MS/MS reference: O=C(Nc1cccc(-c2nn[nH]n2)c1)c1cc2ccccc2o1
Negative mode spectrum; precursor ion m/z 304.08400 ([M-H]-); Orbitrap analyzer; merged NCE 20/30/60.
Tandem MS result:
41.99811 15
117.03421 14
142.02936 7
205.06538 42
220.07624 14
247.06341 6
276.07740 100
304.08372 39
